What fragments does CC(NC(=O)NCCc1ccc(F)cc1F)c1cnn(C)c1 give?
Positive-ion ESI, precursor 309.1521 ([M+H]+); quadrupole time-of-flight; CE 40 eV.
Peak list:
Peak m/z = 82.0654, 83.0611, 109.0766, 141.0517, 152.0825
Relative = 3, 10, 100, 5, 19
label = -, C4H7N2+, -, C8H7F2+, C7H10N3O+
CCS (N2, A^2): 163.7
